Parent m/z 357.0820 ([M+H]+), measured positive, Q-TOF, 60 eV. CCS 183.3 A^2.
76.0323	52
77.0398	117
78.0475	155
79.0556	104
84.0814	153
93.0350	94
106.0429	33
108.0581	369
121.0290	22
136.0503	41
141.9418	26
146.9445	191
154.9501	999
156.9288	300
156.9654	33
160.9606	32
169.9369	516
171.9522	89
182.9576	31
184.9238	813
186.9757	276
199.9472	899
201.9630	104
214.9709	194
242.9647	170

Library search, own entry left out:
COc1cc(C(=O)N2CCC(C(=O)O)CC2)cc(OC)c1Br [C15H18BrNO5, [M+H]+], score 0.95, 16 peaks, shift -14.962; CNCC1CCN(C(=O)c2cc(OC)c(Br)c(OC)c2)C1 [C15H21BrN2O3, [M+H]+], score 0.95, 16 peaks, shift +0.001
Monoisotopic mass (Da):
356.0736
MolecularFormula:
C15H21BrN2O3
The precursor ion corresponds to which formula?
C15H22BrN2O3+
What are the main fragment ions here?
199.9472 C7H5BrO2+; 169.9369 C6H3BrO+; 154.9501 C6H4Br+
From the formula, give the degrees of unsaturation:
6
Functional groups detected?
amide; methoxy; secondary amine; benzene ring; piperidine; aryl bromide
Which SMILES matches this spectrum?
C1(N(C)C(=O)c2cc(OC)c(Br)c(OC)c2)CCNCC1
